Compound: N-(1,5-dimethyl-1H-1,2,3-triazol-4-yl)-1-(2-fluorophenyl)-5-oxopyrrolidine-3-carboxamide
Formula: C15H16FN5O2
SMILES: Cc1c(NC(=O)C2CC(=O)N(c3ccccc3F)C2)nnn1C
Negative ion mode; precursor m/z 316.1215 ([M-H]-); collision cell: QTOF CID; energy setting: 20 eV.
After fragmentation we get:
193.0729:999[C8H9N4O2-] 158.0609:231[C10H8NO-] 151.0870:107 165.0661:100 110.0409:64[C6H5FN-] 111.0577:59 137.0721:42 178.0688:26[C10H9FNO-] 82.0318:22 123.0561:20
CCS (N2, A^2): 179.7
